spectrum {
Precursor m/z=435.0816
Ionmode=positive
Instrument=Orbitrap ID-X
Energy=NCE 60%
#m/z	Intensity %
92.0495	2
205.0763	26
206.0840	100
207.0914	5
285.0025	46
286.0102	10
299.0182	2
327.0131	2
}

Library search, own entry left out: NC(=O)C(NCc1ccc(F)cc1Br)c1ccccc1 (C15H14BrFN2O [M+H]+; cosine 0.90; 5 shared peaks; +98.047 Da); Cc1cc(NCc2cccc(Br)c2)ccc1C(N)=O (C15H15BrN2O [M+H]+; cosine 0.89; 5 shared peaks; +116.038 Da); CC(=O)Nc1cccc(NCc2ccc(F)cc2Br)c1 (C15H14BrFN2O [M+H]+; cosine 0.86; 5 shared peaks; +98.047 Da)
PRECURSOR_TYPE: [M+H]+
What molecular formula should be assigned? C22H19BrN4O
Q: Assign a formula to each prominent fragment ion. 286.0102 C14H11BrN2+; 285.0025 C14H10BrN2+; 207.0914 C14H11N2+; 206.0840 C14H10N2+; 205.0763 C14H9N2+
Q: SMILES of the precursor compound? O=C(CCc1c(-c2ccc(Br)cc2)nc2ccccn12)NCc1cccnc1
What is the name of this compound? 3-[2-(4-BROMOPHENYL)IMIDAZO[1,2-A]PYRIDIN-3-YL]-N-[(PYRIDIN-3-YL)METHYL]PROPANAMIDE
